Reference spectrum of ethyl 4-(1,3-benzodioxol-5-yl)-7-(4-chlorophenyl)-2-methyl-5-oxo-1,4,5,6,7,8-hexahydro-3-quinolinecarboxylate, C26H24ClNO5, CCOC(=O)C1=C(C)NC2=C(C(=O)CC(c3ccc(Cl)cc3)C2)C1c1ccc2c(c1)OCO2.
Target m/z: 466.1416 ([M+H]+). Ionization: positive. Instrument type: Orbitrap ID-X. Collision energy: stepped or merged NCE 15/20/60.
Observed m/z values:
strong (>30%): 178.050 316.074 344.105
medium (5-30%): 150.055 204.066
weak (<5%): 298.064
